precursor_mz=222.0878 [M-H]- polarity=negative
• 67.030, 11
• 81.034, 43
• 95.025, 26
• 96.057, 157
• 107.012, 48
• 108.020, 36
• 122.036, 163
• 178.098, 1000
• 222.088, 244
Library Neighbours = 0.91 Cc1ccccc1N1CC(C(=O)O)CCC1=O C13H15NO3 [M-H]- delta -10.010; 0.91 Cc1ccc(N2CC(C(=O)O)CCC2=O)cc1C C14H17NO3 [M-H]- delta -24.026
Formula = C10H13N3O3
Precursor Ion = C10H12N3O3-
Fragments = 178.098 C9H12N3O-, 122.036 C5H4N3O-, 96.057 C4H6N3-
Neutral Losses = CO2 (carbon dioxide) to 178.098
Groups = carboxylic acid; lactam; pyrazole
Smiles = N1(c2cnn(C)c2)CC(C(=O)O)CCC1=O
Instrument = Orbitrap ID-X, MSn scans merged into one pseudo-MS2
Collision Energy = merged NCE 20/30/40/60
